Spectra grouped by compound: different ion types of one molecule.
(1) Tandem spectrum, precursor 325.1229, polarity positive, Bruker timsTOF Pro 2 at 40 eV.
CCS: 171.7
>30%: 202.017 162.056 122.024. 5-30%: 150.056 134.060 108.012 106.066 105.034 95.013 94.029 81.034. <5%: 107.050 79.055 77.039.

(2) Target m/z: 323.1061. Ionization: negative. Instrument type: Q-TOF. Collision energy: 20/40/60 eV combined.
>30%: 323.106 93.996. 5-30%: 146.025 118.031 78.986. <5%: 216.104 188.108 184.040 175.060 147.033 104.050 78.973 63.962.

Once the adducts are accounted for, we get 324.1156 from 325.1229 as [M+H]+, 324.1134 from 323.1061 as [M-H]-.
Deduce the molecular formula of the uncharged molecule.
C15H20N2O4S
Major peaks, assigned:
from the [M-H]- precursor, 147.033 C8H5NO2-; 146.025 C8H4NO2-; 118.031 C7H4NO-; 93.996 CH4NO2S-; 78.986 CH3O2S-
Tentative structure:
C#CCN(C(=O)c1ccc(CNS(C)(=O)=O)o1)C1CCCC1
